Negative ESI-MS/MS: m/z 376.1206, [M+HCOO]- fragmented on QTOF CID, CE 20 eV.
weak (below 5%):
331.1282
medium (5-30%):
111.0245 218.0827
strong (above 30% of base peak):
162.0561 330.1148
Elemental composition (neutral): C18H18FNO4. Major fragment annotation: 330.1148 C18H17FNO4-, 218.0827 C12H12NO3-, 162.0561 C9H8NO2-, 111.0245 C9H3-. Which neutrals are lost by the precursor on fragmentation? CH2O2 (formic acid from the adduct) to 330.1148. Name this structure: 7-[3-(4-fluorophenoxy)-2-hydroxypropoxy]-1,2,3,4-tetrahydroquinolin-2-one. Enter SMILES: O=C1CCc2ccc(OCC(O)COc3ccc(F)cc3)cc2N1.
